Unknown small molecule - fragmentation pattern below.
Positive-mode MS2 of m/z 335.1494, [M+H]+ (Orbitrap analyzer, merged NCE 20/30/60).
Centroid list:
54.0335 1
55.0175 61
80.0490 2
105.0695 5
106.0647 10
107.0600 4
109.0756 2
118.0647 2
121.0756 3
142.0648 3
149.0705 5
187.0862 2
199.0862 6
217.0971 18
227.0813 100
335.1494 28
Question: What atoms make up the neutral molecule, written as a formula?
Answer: C19H18N4O2
Question: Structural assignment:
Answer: Cc1ccc(-c2cc(=O)n(CC(=O)NCc3ccncc3)cn2)cc1
